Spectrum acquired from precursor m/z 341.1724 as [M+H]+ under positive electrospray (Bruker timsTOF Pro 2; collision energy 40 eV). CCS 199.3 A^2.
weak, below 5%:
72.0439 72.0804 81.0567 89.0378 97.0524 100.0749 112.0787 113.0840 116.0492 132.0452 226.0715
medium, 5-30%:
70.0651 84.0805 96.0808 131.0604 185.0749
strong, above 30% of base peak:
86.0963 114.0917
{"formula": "C17H20N6O2", "name": "(2R,6R)-2,4-dimethyl-6-(3-{4-[(1H-1,2,4-triazol-1-yl)methyl]phenyl}-1,2,4-oxadiazol-5-yl)morpholine", "smiles": "c1(-c2ccc(Cn3cncn3)cc2)noc(C2CN(C)CC(C)O2)n1"}
